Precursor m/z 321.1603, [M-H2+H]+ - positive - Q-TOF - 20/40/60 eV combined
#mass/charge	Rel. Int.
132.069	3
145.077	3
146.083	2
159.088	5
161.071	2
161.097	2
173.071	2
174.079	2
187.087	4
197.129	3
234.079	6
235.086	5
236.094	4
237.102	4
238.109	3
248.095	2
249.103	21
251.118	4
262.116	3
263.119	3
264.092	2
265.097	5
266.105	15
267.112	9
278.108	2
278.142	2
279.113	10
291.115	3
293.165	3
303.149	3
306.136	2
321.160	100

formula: C20H22N2O2
smiles: c1(NCc2cccc3c2OC(C)(C)C3)ccc2c(c1)CC(=O)N2C
